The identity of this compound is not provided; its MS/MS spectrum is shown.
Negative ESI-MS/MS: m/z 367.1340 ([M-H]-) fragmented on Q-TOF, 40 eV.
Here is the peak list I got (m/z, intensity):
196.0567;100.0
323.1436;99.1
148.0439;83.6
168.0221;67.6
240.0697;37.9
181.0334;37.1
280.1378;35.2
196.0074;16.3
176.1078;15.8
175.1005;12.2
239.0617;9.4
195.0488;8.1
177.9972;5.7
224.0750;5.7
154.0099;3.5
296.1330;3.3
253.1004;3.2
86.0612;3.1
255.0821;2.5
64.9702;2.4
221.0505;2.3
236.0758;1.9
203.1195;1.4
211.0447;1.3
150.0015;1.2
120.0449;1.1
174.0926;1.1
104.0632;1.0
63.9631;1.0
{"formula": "C17H24N2O5S", "groups": "carboxylic acid; amide; sulfonamide; benzene ring; piperidine", "smiles": "CC(C)(C(=O)O)C(=O)NCc1cccc(S(=O)(=O)N2CCCCC2)c1"}
